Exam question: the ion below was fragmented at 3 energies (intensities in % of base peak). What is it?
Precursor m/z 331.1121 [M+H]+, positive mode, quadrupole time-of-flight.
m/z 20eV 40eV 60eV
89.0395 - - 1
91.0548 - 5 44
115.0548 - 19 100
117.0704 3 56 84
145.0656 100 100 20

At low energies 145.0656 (C10H9O+) dominates the spectrum; 115.0548 (C9H7+) does so at high energies.
For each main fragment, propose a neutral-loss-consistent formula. 145.0656 C10H9O+; 117.0704 C9H9+; 115.0548 C9H7+; 91.0548 C7H7+. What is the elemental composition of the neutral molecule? C17H18N2O3S. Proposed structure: CS(=O)(=O)Nc1ccccc1NC(=O)c1cccc2c1CCC2.
